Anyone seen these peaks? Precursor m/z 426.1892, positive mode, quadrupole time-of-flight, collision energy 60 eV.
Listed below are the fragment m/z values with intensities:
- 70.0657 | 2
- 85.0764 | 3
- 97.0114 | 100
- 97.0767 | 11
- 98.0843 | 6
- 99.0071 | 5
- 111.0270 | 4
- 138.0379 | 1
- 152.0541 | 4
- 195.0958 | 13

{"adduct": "[M+H]+", "candidate_formulas": "C20H31N3O3S2 (+2.9 ppm), C14H31ClF3N5O2S (-4.7 ppm), C19H28ClF4N3O (-8.9 ppm), C23H24F5NO (+9.7 ppm), C18H29F2NO8 (-9.9 ppm); 128 CHNOPSFCl formulas within 10 ppm", "formula": "C20H31N3O3S2", "smiles": "C1CCC(N(C(=O)CN2CCN(Cc3ccsc3)CC2)C2CCS(=O)(=O)C2)C1", "name": "N-cyclopentyl-N-(1,1-dioxo-1lambda6-thiolan-3-yl)-2-{4-[(thiophen-3-yl)methyl]piperazin-1-yl}acetamide"}
